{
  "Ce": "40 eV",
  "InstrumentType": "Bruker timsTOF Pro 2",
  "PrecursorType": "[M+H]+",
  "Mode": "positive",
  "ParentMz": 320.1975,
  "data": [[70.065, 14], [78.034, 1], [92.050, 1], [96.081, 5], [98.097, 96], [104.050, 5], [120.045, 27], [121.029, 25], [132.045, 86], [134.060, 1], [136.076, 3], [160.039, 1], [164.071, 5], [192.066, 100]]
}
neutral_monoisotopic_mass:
319.1896
Parent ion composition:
C17H26N3O3+
What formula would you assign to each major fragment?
192.066 C10H10NO3+, 132.045 C8H6NO+, 120.045 C7H6NO+, 98.097 C6H12N+, 70.065 C4H8N+
Annotation, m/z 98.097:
C6H12N+
Which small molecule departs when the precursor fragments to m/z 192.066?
C7H16N2
Molecular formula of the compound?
C17H25N3O3
Calculate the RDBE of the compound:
7
Substructures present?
amide, methoxy, tertiary amine, benzene ring, piperidine
What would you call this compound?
4-(2-methoxyacetamido)-N-methyl-N-(1-methylpiperidin-3-yl)benzamide
Structure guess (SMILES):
COCC(=O)Nc1ccc(C(=O)N(C)C2CCCN(C)C2)cc1
